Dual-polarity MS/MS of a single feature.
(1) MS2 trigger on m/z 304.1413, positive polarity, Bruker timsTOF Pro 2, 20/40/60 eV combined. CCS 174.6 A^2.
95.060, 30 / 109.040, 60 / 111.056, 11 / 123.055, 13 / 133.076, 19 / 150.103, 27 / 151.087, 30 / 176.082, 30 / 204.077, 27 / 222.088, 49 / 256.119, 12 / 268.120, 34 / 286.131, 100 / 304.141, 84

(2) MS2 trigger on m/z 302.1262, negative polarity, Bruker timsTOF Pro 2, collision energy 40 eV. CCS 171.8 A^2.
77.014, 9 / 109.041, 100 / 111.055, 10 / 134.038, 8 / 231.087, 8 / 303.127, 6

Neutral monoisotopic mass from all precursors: 303.1340 from 304.1413 as [M+H]+, 303.1335 from 302.1262 as [M-H]-.
FORMULA: C14H17N5O3
FRAGMENTS: from the [M+H]+ precursor, 286.131 C14H16N5O2+; 268.120 C14H14N5O+; 222.088 C10H12N3O3+; 151.087 C8H11N2O+; 109.040 C5H5N2O+
SMILES: COc1nccc(C(=O)NC2CCOC2c2ccnn2C)n1
